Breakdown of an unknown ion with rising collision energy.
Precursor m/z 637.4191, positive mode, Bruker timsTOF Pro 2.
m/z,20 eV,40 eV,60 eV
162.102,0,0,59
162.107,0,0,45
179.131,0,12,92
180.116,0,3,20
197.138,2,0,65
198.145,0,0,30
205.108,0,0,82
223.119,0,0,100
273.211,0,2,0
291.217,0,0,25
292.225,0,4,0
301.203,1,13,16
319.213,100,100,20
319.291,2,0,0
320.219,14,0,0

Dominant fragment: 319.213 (C17H27N4O2+) at low energy, 223.119 (C10H15N4O2+) at high energy.
- Precursor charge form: [2M+H]+
- Top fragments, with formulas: 319.213 C17H27N4O2+, 301.203 C17H25N4O+, 291.217 C16H27N4O+, 223.119 C10H15N4O2+, 205.108 C10H13N4O+, 197.138 C9H17N4O+, 179.131 C9H15N4+, 162.102 C9H12N3+
- Deduce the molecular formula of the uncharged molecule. C17H26N4O2
- Give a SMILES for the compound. Cn1cnnc1C1CC(O)C(CNC(=O)C(C2CC2)C2CC2)C1
- Give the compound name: 2,2-dicyclopropyl-N-{[(1R,2R,4S)-2-hydroxy-4-(4-methyl-4H-1,2,4-triazol-3-yl)cyclopentyl]methyl}acetamide
